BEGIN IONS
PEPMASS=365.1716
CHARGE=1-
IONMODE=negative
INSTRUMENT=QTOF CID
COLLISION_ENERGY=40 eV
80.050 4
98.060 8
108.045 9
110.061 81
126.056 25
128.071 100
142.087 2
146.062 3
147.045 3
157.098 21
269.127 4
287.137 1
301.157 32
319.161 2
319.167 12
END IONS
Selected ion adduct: [M+HCOO]-. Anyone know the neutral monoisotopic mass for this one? 320.1736. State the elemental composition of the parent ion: C18H25N2O6-. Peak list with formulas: 319.167 C17H23N2O4-, 301.157 C17H21N2O3-, 157.098 C7H13N2O2-, 128.071 C6H10NO2-, 126.056 C6H8NO2-, 110.061 C6H8NO-, 108.045 C6H6NO-, 98.060 C5H8NO-. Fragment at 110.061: C6H8NO-. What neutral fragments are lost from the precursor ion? CH2O2 (formic acid from the adduct) to 319.167. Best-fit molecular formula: C17H24N2O4. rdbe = 7. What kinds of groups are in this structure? amide; methoxy; benzene ring. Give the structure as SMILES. COc1ccccc1CCC(=O)NCC1(C(N)=O)CCOCC1. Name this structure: 4-{[3-(2-methoxyphenyl)propanamido]methyl}oxane-4-carboxamide.
